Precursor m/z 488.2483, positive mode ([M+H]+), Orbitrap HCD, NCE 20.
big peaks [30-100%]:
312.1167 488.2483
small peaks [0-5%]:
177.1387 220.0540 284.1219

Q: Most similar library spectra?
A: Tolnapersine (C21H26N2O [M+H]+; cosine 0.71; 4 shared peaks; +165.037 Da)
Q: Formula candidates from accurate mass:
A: C29H39Cl2NO (+0.3 ppm), C17H38N5O9P (+0.6 ppm), C28H33N5OS (+0.9 ppm), C24H41NO5S2 (-3.3 ppm); 79 CHNOPSFCl formulas within 5 ppm
Q: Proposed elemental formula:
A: C28H33N5OS
Q: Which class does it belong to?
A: Piperazines
Q: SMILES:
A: C1C(C(=O)N2CCN(c3cccc(C)c3)CC2)CCCN1c1nccnc1Sc1ccc(C)cc1
Q: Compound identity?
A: 2-{3-[4-(3-METHYLPHENYL)PIPERAZINE-1-CARBONYL]PIPERIDIN-1-YL}-3-[(4-METHYLPHENYL)SULFANYL]PYRAZINE
